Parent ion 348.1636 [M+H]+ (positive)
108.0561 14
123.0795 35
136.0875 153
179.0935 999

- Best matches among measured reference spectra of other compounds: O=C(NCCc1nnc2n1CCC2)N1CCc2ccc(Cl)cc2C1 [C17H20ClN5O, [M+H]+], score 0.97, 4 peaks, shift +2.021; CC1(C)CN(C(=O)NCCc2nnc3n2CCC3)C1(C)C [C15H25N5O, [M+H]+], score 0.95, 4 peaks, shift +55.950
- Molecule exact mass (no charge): 347.1558
- Molecular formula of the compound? C17H19F2N5O
- formula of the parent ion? C17H20F2N5O+
- In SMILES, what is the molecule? O=C(NCCc1nnc2n1CCC2)N1CCc2c(F)cc(F)cc2C1
- Which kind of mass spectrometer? Bruker timsTOF Pro 2
- CE: 40 eV
- Collision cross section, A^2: 185.2
